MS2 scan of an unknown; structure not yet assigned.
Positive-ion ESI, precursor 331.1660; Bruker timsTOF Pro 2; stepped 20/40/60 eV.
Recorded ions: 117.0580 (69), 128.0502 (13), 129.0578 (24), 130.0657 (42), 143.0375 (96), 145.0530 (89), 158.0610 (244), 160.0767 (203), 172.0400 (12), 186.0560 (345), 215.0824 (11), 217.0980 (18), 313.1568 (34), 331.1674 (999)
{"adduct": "[M+H]+", "precursor_ion": "C18H23N2O4+", "formula": "C18H22N2O4", "name": "N-[(4-hydroxyoxan-4-yl)methyl]-3-methoxy-N-methylquinoline-4-carboxamide", "smiles": "c1ccc2ncc(OC)c(C(=O)N(C)CC3(O)CCOCC3)c2c1"}
